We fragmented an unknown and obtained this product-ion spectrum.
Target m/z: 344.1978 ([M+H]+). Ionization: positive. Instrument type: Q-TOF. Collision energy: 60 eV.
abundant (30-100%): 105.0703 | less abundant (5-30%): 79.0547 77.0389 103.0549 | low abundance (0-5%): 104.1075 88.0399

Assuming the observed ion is [M+H]+, M is 344.1978 - 1.0073 = 343.1905 Da.
Against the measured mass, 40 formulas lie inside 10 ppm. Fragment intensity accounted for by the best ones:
C16H26FN3O4 -0.6 ppm, 100%
C12H25N9OS +0.7 ppm, 100%
C17H30NO4P -2.1 ppm, 100%
C19H25N3O3 +2.7 ppm, 100%
C14H26ClN7O +5.2 ppm, 100%
The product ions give C19H25N3O3 and C16H26FN3O4 the same support; formula: C19H25N3O3 (+2.7 ppm, RDBE 9).
Fragment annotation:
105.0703 C8H9+, loss of C11H17N3O3
104.1075 C5H14NO+, loss of C14H12N2O2
103.0549 C8H7+, loss of C11H19N3O3
79.0547 C6H7+, loss of C13H19N3O3
77.0389 C6H5+, loss of C13H21N3O3; phenyl
Structure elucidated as Cc1ccc(Cn2cccc(NC(=O)N(CCO)C(C)C)c2=O)cc1; its formula is C19H25N3O3.
